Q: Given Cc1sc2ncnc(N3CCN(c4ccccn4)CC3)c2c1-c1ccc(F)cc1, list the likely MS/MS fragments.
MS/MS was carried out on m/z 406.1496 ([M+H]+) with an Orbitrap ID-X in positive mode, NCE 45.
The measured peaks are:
# mz | rel_int | label
286.0810 | 100 | C15H13FN3S+
147.0912 | 15 | C9H11N2+
121.0755 | 13 | C7H9N2+
